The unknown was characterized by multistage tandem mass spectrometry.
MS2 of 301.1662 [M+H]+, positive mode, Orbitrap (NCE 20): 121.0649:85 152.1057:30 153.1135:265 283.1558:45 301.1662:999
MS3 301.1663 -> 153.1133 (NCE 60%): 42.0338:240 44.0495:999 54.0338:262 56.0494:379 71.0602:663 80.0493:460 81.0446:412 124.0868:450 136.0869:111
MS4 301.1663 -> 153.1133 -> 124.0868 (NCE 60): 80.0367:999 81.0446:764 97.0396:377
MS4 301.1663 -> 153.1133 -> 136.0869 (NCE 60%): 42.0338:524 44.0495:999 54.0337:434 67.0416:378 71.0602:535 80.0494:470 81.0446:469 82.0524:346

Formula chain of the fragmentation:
C16H21N4O2+ -(C9H8O2)-> C7H13N4+ -(CH3N)-> C6H10N3+
C16H21N4O2+ -(C9H8O2)-> C7H13N4+ -(H3N)-> C7H10N3+
- Molecular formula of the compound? C16H20N4O2
- Molecular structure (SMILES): COc1ccc(CC(=O)NCc2ccnc(N(C)C)n2)cc1
